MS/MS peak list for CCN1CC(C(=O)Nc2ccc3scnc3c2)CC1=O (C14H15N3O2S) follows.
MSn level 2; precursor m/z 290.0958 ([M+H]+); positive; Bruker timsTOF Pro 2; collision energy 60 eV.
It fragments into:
[205.044,24] C10H9N2OS+,[177.013,12] C8H5N2OS+,[152.017,36],[151.033,100] C7H7N2S+,[150.025,38] C7H6N2S+,[149.017,16] C7H5N2S+,[134.007,27] C7H4NS+,[124.022,20],[123.014,27],[118.053,13],[84.045,9] C4H6NO+,[80.050,9] C5H6N+
